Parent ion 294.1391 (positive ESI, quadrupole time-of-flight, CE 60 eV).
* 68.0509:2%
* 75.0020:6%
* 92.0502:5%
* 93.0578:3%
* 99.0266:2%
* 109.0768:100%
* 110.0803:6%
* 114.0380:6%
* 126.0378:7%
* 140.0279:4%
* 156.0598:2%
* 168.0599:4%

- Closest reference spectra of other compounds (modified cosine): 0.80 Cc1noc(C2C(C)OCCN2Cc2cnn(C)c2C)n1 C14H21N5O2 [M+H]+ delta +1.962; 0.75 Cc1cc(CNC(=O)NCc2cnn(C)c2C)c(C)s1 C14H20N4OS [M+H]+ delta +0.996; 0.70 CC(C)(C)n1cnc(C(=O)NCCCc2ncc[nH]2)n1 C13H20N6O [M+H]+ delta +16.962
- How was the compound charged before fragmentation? [M+H]+
- Possible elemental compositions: C14H25Cl2NO (+1.7 ppm), C13H19N5OS (+2.7 ppm), C10H17F6N3 (-2.9 ppm), C12H21ClFN3O2 (+4.1 ppm), C10H17F2N5O3 (+6.4 ppm); 22 CHNOPSFCl formulas within 10 ppm
- Formula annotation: C13H19N5OS
- Identify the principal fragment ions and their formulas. 168.0599 C7H10N3S+; 109.0768 C6H9N2+; 92.0502 C6H6N+
- Top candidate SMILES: Cc1nc(CNc2nc(C3CCOCC3)ns2)[nH]c1C
